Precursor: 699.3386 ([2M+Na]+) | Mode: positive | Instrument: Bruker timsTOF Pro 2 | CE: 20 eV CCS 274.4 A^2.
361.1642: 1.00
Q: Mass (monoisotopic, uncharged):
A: 338.1743
Q: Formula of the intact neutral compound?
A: C19H22N4O2
